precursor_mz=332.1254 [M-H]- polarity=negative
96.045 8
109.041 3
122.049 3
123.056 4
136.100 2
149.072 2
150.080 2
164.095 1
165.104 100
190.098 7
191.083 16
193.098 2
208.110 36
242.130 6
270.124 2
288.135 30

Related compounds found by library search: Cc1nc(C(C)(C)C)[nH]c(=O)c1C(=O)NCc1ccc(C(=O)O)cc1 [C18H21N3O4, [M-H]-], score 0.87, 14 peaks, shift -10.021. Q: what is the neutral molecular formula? C16H19N3O5. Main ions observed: 288.135 C15H18N3O3-, 242.130 C14H16N3O-, 208.110 C10H14N3O2-, 191.083 C10H11N2O2-, 190.098 C10H12N3O-, 165.104 C9H13N2O-, 96.045 C5H6NO-. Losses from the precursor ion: CO2 (carbon dioxide) to 288.135. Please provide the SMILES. c1(C(C)(C)C)nc(C)c(C(=O)NCc2ccc(C(=O)O)o2)c(=O)[nH]1. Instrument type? Bruker timsTOF Pro 2. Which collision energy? 40 eV. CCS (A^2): 181.6.
